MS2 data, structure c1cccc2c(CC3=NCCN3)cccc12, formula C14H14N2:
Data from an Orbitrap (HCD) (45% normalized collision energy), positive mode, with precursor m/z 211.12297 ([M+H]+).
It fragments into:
44.04928 100 C2H6N+
141.06959 97 C11H9+
168.08072 3 C12H10N+
211.12294 54 C14H15N2+
